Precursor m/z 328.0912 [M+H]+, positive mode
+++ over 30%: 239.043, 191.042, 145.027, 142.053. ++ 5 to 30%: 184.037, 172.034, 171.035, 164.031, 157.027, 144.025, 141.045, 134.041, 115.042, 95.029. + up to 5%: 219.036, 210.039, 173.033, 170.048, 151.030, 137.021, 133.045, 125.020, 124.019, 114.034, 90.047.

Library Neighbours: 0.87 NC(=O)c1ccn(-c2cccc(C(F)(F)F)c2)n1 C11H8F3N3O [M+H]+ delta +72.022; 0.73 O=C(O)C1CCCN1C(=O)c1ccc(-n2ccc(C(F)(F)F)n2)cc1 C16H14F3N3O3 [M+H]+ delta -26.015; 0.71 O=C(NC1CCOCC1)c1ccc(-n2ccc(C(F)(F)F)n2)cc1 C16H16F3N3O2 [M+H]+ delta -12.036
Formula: C14H12F3N3O3
Fragments: 239.043 C11H6F3N2O+; 191.042 C10H5F2N2+; 142.053 C9H6N2+
Name: (2R)-2-({1-[3-(trifluoromethyl)phenyl]-1H-pyrazol-3-yl}formamido)propanoic acid
Smiles: c1ccc(C(F)(F)F)cc1-n1ccc(C(=O)NC(C)C(=O)O)n1
Instrument: Bruker timsTOF Pro 2
Collision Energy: 60 eV
Ccs: 176.1
